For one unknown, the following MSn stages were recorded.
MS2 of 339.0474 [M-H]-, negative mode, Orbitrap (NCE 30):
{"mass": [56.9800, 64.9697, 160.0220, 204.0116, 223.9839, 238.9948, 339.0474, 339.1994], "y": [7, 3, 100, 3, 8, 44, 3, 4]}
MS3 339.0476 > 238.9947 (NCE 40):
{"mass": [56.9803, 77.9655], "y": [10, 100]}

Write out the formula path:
C14H15N2O4S2- -(C5H8O2)-> C9H7N2O2S2-
1. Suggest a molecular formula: C14H16N2O4S2
2. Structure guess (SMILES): CC(C)C(NS(=O)(=O)c1cnc(-c2ccccc2)s1)C(=O)O
